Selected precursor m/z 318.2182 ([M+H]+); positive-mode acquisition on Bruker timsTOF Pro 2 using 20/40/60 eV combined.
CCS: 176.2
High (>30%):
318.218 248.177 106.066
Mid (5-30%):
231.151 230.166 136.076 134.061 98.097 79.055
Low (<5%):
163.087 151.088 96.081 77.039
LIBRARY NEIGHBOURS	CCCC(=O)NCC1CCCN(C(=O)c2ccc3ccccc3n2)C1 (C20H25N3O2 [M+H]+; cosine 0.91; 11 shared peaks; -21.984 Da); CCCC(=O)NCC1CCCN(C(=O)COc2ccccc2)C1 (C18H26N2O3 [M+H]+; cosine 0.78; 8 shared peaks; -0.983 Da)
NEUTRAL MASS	317.2103
FORMULA	C18H27N3O2
FRAGMENTS	248.177 C14H22N3O+; 231.151 C14H19N2O+; 106.066 C7H8N+
GROUPS	amide, pyridine, piperidine
SMILES	CCCC(=O)NCC1CCCN(C(=O)c2cc(CC)ccn2)C1
NAME	N-{[1-(4-ethylpyridine-2-carbonyl)piperidin-3-yl]methyl}butanamide
